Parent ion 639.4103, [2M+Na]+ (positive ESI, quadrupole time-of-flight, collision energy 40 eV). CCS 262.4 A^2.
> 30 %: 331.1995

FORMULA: C17H28N2O3
FRAGMENTS: 331.1995 C17H28N2NaO3+
